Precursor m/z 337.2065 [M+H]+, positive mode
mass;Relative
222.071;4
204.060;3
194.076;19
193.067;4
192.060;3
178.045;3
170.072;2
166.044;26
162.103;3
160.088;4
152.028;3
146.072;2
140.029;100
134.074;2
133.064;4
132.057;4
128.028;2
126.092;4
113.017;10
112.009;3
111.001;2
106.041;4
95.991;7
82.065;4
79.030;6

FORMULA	C17H28N4OS
PRECURSOR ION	C17H29N4OS+
FRAGMENTS	194.076 C9H12N3S+, 166.044 C7H8N3S+, 140.029 C5H6N3S+, 113.017 C4H5N2S+, 95.991 C4H2NS+
SMILES	CC(C)Sc1ccc(N2CCC(C(=O)N(C)C(C)C)CC2)nn1
INSTRUMENT	Bruker timsTOF Pro 2
COLLISION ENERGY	60 eV
CCS	187.4
